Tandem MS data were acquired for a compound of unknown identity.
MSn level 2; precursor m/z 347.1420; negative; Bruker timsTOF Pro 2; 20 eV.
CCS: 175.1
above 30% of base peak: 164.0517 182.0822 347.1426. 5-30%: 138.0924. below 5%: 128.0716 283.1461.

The [M-H]- assignment implies a neutral mass of 347.1420 + 1.0073 = 348.1493 Da.
Mass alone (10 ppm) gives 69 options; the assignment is C18H21FN2O4, error +2.1 ppm, RDBE 9.
Proposed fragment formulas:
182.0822 C9H12NO3-, loss of C9H8FNO
164.0517 C9H7FNO-, loss of C9H13NO3
138.0924 C8H12NO-, loss of C10H8FNO3
128.0716 C6H10NO2-, loss of C12H10FNO2
So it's O=C(O)C1CCCN(C(=O)CCN2C(=O)CCc3cc(F)ccc32)C1, which fits C18H21FN2O4.
